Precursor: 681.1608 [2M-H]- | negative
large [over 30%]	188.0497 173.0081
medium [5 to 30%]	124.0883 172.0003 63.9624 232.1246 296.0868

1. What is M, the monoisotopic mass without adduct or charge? 341.0846
2. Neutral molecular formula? C14H16FN3O4S
3. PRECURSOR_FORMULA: C28H31F2N6O8S2-
4. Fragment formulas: 188.0497 C6H10N3O2S-; 173.0081 C7H6FO2S-; 124.0883 C6H10N3-; 63.9624 O2S-
5. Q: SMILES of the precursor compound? CCc1nn(C)cc1NS(=O)(=O)c1cc(F)c(C)c(C(=O)O)c1
6. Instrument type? Bruker timsTOF Pro 2
7. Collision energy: 60 eV
8. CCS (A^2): 240.2
